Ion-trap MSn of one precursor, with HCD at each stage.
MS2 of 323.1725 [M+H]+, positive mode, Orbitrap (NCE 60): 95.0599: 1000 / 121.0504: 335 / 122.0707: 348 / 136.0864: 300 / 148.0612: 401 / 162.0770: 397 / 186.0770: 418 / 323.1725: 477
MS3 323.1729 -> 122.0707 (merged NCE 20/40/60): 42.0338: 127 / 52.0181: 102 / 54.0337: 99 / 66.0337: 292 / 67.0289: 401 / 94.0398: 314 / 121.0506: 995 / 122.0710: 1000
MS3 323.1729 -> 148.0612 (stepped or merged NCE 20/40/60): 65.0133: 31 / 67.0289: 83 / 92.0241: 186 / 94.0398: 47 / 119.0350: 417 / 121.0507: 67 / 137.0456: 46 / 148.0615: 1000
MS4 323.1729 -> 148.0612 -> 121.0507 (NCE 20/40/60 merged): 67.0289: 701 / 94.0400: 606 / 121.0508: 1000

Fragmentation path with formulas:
C16H19N8+ -(C10H11N5)-> C6H8N3+
C16H19N8+ -(C10H13N3)-> C6H6N5+ -(CHN)-> C5H5N4+
formula	C16H18N8
smiles	Cc1cc(N2CC3CN(c4ncnc5nc[nH]c45)CC3C2)ncn1
